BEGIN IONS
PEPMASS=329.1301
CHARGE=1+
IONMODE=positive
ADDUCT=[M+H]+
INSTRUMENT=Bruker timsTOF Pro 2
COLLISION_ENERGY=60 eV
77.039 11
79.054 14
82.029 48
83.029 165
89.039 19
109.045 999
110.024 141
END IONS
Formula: C18H17FN2O3
Fragments: 109.045 C7H6F+, 82.029 C4H4NO+
Groups: amide; imide; benzene ring; aryl fluoride
Smiles: C1=CC2CC1C1C(=O)N(CC(=O)NCc3cccc(F)c3)C(=O)C21
